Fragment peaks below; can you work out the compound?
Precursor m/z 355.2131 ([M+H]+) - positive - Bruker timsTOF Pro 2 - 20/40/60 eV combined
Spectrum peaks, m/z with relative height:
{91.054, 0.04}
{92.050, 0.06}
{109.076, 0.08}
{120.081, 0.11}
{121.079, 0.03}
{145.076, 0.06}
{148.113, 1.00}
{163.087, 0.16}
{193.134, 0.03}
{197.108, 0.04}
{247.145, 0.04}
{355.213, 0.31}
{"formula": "C20H26N4O2", "smiles": "CCN(C)C(C(=O)NCCC(=O)Nc1cccc(C)n1)c1ccccc1"}
